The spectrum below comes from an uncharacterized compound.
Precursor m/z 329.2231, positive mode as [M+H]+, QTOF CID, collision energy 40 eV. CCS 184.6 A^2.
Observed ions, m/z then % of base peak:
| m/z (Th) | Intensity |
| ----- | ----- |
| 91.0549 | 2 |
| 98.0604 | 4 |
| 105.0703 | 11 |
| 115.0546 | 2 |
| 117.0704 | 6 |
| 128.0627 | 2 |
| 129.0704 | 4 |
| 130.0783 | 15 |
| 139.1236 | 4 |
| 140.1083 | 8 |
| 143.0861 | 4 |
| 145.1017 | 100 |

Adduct [M+H]+ -> M = 329.2231 - 1.0073 = 328.2158 Da
20 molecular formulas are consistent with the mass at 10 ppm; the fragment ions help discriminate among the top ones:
C13H28N8S +0.2 ppm, 85%
C20H28N2O2 +2.3 ppm, 95%
C13H25FN8O +7.0 ppm, 89%
C15H26F2N6 -8.8 ppm, 86%
C25H28 -10.0 ppm, 90%
C25H28 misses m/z 139.1236; C20H28N2O2 gets it as C8H15N2+.
C20H28N2O2 is favoured by the fragmentation data (+2.3 ppm; RDBE 8).
Explained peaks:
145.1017 C11H13+, loss of C9H16N2O2
140.1083 C8H14NO+, loss of C12H15NO
130.0783 C10H10+, loss of C10H19N2O2
117.0704 C9H9+, loss of C11H20N2O2
105.0703 C8H9+, loss of C12H20N2O2
Assign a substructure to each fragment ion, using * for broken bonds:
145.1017 *C1(c2cc(C)cc(C)c2)CC1
140.1083 *CC(C)CN1CCCC1=O
105.0703 *c1cc(C)cc(C)c1
Record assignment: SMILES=Cc1cc(C)cc(C2(C(=O)NCC(C)CN3CCCC3=O)CC2)c1; formula=C20H28N2O2
